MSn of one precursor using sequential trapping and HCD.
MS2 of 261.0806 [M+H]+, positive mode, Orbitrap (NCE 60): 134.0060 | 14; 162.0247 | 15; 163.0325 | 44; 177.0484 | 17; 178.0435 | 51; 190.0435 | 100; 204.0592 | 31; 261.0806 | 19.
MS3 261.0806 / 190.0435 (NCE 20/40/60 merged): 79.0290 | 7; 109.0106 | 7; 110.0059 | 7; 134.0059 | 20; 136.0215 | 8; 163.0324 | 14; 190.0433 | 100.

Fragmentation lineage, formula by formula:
C12H13N4OS+, minus C3H5NO gives C9H8N3S+
formula	C12H12N4OS
smiles	O=C1CN(c2cc(-c3cccs3)ncn2)CCN1
name	4-[6-(thiophen-2-yl)pyrimidin-4-yl]piperazin-2-one
